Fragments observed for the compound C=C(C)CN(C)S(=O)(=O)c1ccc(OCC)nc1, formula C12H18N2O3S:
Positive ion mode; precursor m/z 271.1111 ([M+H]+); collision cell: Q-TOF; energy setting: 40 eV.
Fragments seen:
s (above 30% of base peak)	84.0810, 95.0367
m (5-30%)	78.0340, 84.0444, 111.0315, 112.0396, 123.0554, 160.0065, 187.0174
w (below 5%)	77.0262, 243.0810
